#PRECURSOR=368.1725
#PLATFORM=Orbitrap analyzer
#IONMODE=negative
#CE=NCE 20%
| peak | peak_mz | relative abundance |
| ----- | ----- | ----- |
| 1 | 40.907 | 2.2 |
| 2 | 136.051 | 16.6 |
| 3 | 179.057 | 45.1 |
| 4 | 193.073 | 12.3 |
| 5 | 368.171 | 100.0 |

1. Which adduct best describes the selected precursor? [M-H]-
2. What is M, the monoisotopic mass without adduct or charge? 369.1801
3. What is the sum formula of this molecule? C19H23N5O3
4. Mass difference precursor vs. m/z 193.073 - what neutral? C11H13NO
5. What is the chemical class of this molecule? Purines and purine derivatives
6. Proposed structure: CCC(C)c1ccc(NC(=O)Cn2cnc3c2c(=O)n(C)c(=O)n3C)cc1
